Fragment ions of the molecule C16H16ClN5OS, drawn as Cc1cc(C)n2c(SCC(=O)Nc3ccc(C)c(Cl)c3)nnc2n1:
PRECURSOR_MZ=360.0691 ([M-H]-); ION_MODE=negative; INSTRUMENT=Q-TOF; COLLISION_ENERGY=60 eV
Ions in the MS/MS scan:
s (>30%) | 147.068 [C7H7N4-], 146.060 [C9H8NO-]
m (5-30%) | 105.046, 66.010, 165.023, 178.031
w (<5%) | 119.048 [C8H7O-]
Ion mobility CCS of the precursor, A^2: 185.1
